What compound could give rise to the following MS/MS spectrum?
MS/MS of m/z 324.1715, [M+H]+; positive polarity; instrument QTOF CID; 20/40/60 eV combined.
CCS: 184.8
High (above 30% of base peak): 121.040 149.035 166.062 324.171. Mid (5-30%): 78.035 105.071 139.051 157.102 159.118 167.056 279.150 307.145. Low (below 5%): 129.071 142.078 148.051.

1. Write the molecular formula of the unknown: C19H21N3O2
2. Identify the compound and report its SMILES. Cc1cccc(C2(NC(=O)c3ccc(C(N)=O)nc3)CCCC2)c1
